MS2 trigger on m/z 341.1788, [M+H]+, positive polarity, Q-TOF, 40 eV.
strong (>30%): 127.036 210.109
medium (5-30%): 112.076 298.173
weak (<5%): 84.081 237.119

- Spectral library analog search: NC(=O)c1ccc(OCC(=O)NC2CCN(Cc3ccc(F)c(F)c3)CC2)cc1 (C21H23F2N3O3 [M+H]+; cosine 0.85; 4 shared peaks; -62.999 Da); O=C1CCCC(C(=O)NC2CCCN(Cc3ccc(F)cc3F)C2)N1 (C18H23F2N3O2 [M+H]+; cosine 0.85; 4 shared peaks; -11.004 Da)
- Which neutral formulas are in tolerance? C16H22F2N4O2 (+1.3 ppm), C16H30F2OS2 (+2.7 ppm), C12H29N4O3PS (+5.1 ppm), C19H29FS2 (+6.0 ppm); 43 CHNOPSFCl formulas within 10 ppm
- Which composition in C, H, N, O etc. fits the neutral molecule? C16H22F2N4O2
- Peak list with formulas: 298.173 C15H22F2N3O+, 237.119 C13H15F2N2+, 210.109 C12H14F2N+, 127.036 C7H5F2+, 112.076 C6H10NO+
- List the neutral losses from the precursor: CHNO (isocyanic acid) to 298.173
- Substructures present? amide, tertiary amine, urea, benzene ring, piperidine, aryl fluoride
- Name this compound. 2-(carbamoylamino)-N-{1-[(2,6-difluorophenyl)methyl]piperidin-3-yl}propanamide
- Proposed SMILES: CC(NC(N)=O)C(=O)NC1CCCN(Cc2c(F)cccc2F)C1
